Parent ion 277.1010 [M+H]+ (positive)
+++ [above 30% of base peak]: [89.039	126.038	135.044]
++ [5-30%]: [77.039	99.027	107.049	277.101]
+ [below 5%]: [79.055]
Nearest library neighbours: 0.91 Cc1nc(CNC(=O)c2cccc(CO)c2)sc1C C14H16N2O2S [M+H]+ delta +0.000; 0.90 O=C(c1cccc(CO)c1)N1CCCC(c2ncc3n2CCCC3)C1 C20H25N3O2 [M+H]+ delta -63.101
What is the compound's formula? C14H16N2O2S
Annotate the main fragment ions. 135.044 C8H7O2+; 126.038 C6H8NS+; 107.049 C7H7O+; 89.039 C7H5+; 77.039 C6H5+
What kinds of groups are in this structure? amide; alcohol; benzene ring; thiazole
Q: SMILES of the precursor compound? CCc1cnc(CNC(=O)c2cccc(CO)c2)s1
Instrument: Bruker timsTOF Pro 2
Which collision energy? 20/40/60 eV combined
Collision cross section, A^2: 169.0
